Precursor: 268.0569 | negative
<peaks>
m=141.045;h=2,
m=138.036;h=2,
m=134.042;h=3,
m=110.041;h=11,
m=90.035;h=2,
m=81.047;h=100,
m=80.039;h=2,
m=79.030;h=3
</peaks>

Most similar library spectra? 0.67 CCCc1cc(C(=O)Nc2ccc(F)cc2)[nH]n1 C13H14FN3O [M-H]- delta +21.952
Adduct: [M-H]-
exact_mass_neutral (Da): 269.0634
Elemental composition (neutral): C11H12FN3O2S
Assign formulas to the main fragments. 110.041 C6H5FN-; 79.030 C4H3N2-
2D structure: Cc1cc(F)ccc1NS(=O)(=O)c1cnn(C)c1
MS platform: Bruker timsTOF Pro 2
CE: 60 eV
Collision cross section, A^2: 157.2
